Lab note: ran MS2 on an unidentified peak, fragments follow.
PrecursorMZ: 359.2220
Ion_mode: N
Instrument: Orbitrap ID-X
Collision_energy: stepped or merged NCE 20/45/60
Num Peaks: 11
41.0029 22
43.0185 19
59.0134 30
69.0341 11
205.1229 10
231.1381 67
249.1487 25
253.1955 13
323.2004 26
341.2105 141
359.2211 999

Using [M-H]-, the arithmetic 359.2220 + 1.0073 gives 360.2293 Da for M.
Mass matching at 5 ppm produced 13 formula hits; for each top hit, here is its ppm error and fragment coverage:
C17H33ClN4O2 +0.2 ppm, 68%
C16H33N4O3P +0.7 ppm, 74%
C12H30F2N6O4 -1.1 ppm, 81%
C22H32O4 -2.2 ppm, 93%
The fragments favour C22H32O4 (-2.2 ppm; RDBE 7).
Fragment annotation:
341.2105 C22H29O3-, loss of water (H2O)
231.1381 C15H19O2-, loss of C7H12O2
Compound: Iloprost. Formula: C22H32O4. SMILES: CC#CCC(C)C(O)C=CC1C(O)CC2CC(=CCCCC(=O)O)CC21.
Note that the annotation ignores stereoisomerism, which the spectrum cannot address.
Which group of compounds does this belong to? Fatty Acyls / Eicosanoids
